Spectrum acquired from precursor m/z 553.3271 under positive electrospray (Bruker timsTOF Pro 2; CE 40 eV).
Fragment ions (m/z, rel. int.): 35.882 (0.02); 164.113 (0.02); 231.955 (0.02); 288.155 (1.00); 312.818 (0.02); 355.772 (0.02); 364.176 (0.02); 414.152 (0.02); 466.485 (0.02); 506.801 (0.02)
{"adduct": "[2M+Na]+", "neutral_mass": "265.1678", "formula": "C15H23NO3", "fragments": "288.155 C15H23NNaO3+", "rdbe": "5"}
